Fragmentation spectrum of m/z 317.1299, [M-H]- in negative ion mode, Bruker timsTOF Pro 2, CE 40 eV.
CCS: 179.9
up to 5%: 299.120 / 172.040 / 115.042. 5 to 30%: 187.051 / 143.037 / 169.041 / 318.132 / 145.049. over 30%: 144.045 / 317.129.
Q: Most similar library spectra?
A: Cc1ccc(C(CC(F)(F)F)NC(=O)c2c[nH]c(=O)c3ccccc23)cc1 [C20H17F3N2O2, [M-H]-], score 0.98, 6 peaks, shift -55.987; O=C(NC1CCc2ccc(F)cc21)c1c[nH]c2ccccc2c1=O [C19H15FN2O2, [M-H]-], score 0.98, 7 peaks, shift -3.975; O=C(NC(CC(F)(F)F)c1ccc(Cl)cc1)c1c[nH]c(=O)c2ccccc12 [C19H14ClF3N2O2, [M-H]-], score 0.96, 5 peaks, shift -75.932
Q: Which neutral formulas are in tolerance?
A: C13H23F4O2P (0.0 ppm), C20H18N2O2 (+1.1 ppm), C11H24ClFN2O5 (+4.4 ppm), C14H20F2N2O4 (-6.1 ppm), C14H26ClF3S (-7.6 ppm); 44 CHNOPSFCl formulas within 10 ppm
Q: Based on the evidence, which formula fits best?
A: C20H18N2O2
Q: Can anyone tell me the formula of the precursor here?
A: C20H17N2O2-
Q: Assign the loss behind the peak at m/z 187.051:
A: C10H10
Q: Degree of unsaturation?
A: 13
Q: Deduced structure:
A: CC1Cc2ccccc2C1NC(=O)c1c[nH]c2ccccc2c1=O
